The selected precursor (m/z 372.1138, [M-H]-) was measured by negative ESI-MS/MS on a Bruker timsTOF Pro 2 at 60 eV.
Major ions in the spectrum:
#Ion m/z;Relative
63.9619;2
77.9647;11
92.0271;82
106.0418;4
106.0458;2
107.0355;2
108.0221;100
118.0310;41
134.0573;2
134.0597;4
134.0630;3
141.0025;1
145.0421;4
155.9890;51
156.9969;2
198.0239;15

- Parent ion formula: C17H18N5O3S-
- What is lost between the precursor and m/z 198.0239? C9H10N4
- Top-ranked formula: C17H19N5O3S
- Structure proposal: CC(NS(=O)(=O)c1ccc(OCc2ccccc2)cc1)c1nnnn1C
